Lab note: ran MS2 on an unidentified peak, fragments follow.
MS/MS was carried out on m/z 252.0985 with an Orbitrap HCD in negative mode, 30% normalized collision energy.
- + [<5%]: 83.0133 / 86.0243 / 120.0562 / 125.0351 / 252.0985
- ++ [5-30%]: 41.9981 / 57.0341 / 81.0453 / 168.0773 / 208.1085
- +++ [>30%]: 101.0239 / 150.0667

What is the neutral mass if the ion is [M-H]-? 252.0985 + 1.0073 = 253.1058 Da.
5 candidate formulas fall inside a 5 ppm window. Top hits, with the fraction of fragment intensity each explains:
C9H17F2N3OS -1.0 ppm, 55%
C6H16ClN7O2 +1.5 ppm, 20%
C11H15N3O4 -1.9 ppm, 100%
C12H16FN3S +3.5 ppm, 8%
The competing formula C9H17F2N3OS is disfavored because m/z 168.0773, explained by C11H15N3O4 as C7H10N3O2-, is not a subformula ion of it.
Chosen: C11H15N3O4. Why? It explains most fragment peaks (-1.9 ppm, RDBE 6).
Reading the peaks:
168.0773 C7H10N3O2-, loss of C4H4O2
150.0667 C7H8N3O-, loss of C4H6O3
101.0239 C4H5O3-, loss of C7H9N3O
81.0453 C4H5N2-, loss of C7H9NO4
57.0341 C3H5O-, loss of C8H9N3O3
Identity: 2-[4-(4-methyl-1H-pyrazole-3-carbonyl)morpholin-3-yl]acetic acid, C11H15N3O4, structure Cc1cn[nH]c1C(=O)N1CCOCC1CC(=O)O.
